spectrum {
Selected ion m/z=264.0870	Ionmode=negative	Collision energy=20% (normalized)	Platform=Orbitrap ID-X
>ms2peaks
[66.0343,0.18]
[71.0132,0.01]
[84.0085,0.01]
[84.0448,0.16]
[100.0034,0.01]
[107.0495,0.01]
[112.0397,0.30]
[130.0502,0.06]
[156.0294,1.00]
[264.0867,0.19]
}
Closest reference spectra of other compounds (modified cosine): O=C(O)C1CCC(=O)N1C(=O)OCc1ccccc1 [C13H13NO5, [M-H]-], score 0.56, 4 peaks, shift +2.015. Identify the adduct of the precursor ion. [M-H]-. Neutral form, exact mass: 265.0950. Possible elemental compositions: C11H17F2NO2S (-2.0 ppm), C13H15NO5 (-2.8 ppm), C9H11F4N5 (-2.9 ppm); 7 CHNOPSFCl formulas within 5 ppm. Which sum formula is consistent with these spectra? C13H15NO5. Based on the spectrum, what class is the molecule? Carboxylic acids and derivatives. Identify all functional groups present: carboxylic acid, alcohol, carbamate, benzene ring, pyrrolidine. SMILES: O=C(O)C1CC(O)CN1C(=O)OCc1ccccc1.
